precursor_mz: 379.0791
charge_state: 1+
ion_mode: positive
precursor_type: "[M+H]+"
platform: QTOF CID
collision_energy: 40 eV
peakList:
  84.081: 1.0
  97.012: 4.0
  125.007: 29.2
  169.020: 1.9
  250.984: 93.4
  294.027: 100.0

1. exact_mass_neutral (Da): 378.0708
2. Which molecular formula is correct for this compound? C17H18N2O4S2
3. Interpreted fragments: 294.027 C13H12NO3S2+; 250.984 C11H7O3S2+; 125.007 C6H5OS+; 97.012 C5H5S+
4. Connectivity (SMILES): CC1(C)C(=O)NCCN1C(=O)c1ccc(S(=O)(=O)c2ccccc2)s1
